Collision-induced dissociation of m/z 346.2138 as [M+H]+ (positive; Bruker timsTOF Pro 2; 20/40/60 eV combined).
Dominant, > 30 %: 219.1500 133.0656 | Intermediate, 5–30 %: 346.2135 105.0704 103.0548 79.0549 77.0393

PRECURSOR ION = C19H28N3O3+
DIAGNOSTIC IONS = 77.0393 = phenyl
FORMULA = C19H27N3O3
SMILES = C1COC(CNC(=O)N2CCN(C(=O)c3ccc(CC)cc3)CC2)C1
